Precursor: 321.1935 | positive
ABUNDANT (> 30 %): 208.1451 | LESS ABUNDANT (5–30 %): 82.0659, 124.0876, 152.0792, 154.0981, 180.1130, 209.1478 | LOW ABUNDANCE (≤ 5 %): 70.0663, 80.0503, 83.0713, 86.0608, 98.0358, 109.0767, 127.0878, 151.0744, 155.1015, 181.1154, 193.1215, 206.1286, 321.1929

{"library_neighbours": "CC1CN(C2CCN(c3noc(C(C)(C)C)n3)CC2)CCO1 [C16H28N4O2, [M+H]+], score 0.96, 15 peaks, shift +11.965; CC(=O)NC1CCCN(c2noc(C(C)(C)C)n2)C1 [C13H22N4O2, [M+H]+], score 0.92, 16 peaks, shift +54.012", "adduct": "[M+H]+", "neutral_mass": "320.1848", "formula": "C16H24N4O3", "fragments": "208.1451 C11H18N3O+; 154.0981 C7H12N3O+; 82.0659 C5H8N+", "smiles": "C1CCC(=O)N(C2CCN(c3noc(C(C)(C)C)n3)CC2)C1=O", "instrument": "Bruker timsTOF Pro 2", "collision_energy": "40 eV"}
